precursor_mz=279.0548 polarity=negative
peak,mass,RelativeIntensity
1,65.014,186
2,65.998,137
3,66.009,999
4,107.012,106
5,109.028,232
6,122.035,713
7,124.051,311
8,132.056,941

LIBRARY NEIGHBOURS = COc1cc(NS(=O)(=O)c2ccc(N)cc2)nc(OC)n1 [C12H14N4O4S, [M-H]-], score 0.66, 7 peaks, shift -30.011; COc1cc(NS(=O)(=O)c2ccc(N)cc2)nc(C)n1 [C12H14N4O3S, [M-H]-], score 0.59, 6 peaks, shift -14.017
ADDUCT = [M-H]-
FORMULA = C11H12N4O3S
FRAGMENTS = 124.051 C5H6N3O-; 122.035 C5H4N3O-; 109.028 C4H3N3O-
RDBE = 8
CLASS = Benzenoids > Benzene and substituted derivatives > Benzenesulfonamides
SMILES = n1cnc(NS(=O)(=O)c2ccc(N)cc2)cc1OC
NAME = sulfamonomethoxine
INSTRUMENT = Orbitrap ID-X
COLLISION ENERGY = 60% (normalized)
